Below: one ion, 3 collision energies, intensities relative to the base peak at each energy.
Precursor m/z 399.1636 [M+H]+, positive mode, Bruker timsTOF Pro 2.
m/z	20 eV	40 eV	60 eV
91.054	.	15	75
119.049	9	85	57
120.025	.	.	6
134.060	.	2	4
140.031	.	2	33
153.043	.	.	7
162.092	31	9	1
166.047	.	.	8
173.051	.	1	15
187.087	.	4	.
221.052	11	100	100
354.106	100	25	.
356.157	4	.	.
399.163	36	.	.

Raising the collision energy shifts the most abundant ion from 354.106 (C19H14F2N3O2+) to 221.052 (C11H7F2N2O+).
fragments: 354.106 C19H14F2N3O2+; 221.052 C11H7F2N2O+; 173.051 C10H6FN2+; 162.092 C10H12NO+; 119.049 C8H7O+; 91.054 C7H7+
formula: C21H20F2N4O2
smiles: CCNC(=O)c1cccc(CNC(=O)c2nn(-c3c(F)cccc3F)cc2C)c1
